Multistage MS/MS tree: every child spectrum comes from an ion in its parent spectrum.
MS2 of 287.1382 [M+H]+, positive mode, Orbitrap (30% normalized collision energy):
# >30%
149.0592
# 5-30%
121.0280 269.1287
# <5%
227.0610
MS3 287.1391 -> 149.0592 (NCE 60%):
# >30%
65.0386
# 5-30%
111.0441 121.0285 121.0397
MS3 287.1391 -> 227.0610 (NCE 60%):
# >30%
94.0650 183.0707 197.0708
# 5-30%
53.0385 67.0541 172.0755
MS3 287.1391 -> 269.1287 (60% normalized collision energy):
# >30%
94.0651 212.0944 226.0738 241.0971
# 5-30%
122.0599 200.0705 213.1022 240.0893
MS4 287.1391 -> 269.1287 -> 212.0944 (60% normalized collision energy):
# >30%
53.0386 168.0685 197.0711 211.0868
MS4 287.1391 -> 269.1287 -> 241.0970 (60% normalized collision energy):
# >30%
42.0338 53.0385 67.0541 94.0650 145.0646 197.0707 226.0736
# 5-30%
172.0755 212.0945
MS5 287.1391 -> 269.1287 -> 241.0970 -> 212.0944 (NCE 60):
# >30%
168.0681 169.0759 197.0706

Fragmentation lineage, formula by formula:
C16H19N2O3+ -(C7H10N2O)-> C9H9O2+
C16H19N2O3+ -(H12O3)-> C16H7N2+
C16H19N2O3+ -(H2O)-> C16H17N2O2+ -(C3H5O)-> C13H12N2O+
C16H19N2O3+ -(H2O)-> C16H17N2O2+ -(C2H4)-> C14H13N2O2+ -(CHO)-> C13H12N2O+
Question: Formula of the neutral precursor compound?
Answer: C16H18N2O3
Question: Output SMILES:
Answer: CCOc1ccc(C(=O)Nc2c(C)ccn(C)c2=O)cc1
